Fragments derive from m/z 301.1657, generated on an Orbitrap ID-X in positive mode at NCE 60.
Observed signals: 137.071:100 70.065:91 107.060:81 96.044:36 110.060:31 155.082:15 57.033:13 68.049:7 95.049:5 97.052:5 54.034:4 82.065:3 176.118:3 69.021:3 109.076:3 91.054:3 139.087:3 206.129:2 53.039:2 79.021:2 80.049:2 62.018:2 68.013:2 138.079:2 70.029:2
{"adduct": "[M+H]+", "formula": "C16H20N4O2", "smiles": "c1cncc(OC2CCN(Cc3n[nH]c4c3COCC4)C2)c1"}
